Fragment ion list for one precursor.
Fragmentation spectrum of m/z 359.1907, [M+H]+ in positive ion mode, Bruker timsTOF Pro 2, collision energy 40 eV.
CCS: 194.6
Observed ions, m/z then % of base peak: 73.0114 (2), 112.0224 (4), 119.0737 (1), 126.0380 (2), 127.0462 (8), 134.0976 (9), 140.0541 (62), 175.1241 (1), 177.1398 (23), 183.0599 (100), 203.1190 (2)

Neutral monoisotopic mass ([M+H]+): 359.1907 - 1.0073 = 358.1834 Da
Mass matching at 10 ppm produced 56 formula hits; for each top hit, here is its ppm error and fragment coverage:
C16H27FN4O2S -1.3 ppm, 100%
C19H26N4OS +1.9 ppm, 100%
C17H31N2O2PS -2.7 ppm, 100%
C18H31ClN2OS -3.2 ppm, 99%
Tied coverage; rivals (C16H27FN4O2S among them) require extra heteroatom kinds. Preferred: C19H26N4OS, +1.9 ppm, RDBE 9.
Reading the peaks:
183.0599 C8H11N2OS+, loss of C11H16N2
177.1398 C11H17N2+, loss of C8H10N2OS
140.0541 C7H10NS+, loss of C12H17N3O
134.0976 C9H12N+, loss of C10H15N3OS
127.0462 C6H9NS+, loss of C13H18N3O
112.0224 C5H6NS+, loss of C14H21N3O
The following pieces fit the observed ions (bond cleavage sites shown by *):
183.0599 *C(=O)NCC(C)c1ncc(C)s1
177.1398 *N1CCN(c2ccccc2C)CC1
140.0541 *CC(C)c1ncc(C)s1
127.0462 *C(C)c1ncc(C)s1
Pretty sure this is N-[2-(5-methyl-1,3-thiazol-2-yl)propyl]-4-(2-methylphenyl)piperazine-1-carboxamide, C19H26N4OS, SMILES c1ccc(N2CCN(C(=O)NCC(C)c3ncc(C)s3)CC2)c(C)c1.
Caveat: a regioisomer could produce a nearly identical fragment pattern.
